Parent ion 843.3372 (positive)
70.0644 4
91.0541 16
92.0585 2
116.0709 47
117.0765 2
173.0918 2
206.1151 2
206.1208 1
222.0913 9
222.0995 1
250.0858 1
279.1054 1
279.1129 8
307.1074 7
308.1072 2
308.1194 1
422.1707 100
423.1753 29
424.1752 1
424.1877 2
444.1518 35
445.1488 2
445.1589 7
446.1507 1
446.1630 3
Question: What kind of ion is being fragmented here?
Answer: [2M+H]+
Question: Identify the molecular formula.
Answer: C23H23N3O5
Question: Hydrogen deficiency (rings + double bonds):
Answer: 14
Question: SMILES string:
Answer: O=C(O)C1CCCN1C(=O)CNC(=O)C1c2ccccc2C(=O)N1Cc1ccccc1
Question: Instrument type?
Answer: Bruker timsTOF Pro 2
Question: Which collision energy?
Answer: 20/40/60 eV combined
Question: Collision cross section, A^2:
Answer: 280.7
